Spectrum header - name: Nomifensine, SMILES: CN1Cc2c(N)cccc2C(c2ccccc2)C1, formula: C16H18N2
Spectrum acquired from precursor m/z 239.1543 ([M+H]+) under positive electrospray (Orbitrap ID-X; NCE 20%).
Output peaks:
44.049	5
91.054	5
130.065	3
196.112	13
208.112	6
210.127	2
239.154	100
